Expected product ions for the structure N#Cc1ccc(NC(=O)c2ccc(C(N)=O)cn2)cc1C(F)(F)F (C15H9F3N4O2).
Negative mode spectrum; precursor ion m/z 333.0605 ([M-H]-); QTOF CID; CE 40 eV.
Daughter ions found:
medium [5–30 %]:
143.006; 163.011 [C8HF2N2-]; 168.006 [C8HF3N-]; 170.999; 186.018 [C8H3F3NO-]; 333.060 [C15H8F3N4O2-]
large [> 30 %]:
191.006 [C9HF2N2O-]; 211.012 [C9H2F3N2O-]
Collision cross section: 174.3
